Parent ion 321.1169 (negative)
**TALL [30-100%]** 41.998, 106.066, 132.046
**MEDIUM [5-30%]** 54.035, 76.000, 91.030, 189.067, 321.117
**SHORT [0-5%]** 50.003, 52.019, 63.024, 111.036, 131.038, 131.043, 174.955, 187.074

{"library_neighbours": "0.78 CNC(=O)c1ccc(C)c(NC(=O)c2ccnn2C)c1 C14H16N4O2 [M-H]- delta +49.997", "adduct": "[M-H]-", "candidate_formulas": "C15H16F2N4O2 (+0.1 ppm), C17H22O4S (+0.9 ppm), C15H24F2OS2 (+1.6 ppm), C14H23FO5S (-2.6 ppm), C10H17ClF2N8 (+2.8 ppm); 27 CHNOPSFCl formulas within 5 ppm", "formula": "C15H16F2N4O2", "diagnostic_ions": "41.998 = cyanate", "name": "3-(difluoromethyl)-1-methyl-N-[2-methyl-5-(methylcarbamoyl)phenyl]-1H-pyrazole-4-carboxamide", "smiles": "CNC(=O)c1ccc(C)c(NC(=O)c2cn(C)nc2C(F)F)c1", "instrument": "Orbitrap ID-X, MSn scans merged into one pseudo-MS2", "collision_energy": "merged NCE 20/30/40/60"}
